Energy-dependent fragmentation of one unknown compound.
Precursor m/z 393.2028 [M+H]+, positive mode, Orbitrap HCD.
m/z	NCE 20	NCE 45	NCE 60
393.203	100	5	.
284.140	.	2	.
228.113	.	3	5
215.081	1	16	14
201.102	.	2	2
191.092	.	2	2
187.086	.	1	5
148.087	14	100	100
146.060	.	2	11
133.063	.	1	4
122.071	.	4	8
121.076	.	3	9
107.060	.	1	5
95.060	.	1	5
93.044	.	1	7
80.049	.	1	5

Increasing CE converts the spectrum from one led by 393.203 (C21H25N6O2+) to one led by 148.087 (C8H10N3+).
{"formula": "C21H24N6O2", "smiles": "COc1cccc(-c2cc(C(=O)N(C)C3CN(c4ccc(C)nn4)C3)n(C)n2)c1"}
